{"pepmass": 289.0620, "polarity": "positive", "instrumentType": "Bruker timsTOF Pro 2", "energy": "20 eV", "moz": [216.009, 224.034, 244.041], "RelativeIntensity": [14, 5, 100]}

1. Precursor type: [M+H]+
2. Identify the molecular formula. C12H11F3N2OS
3. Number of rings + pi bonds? 7
4. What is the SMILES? CCC(Sc1ccc(C#N)c(C(F)(F)F)c1)C(N)=O
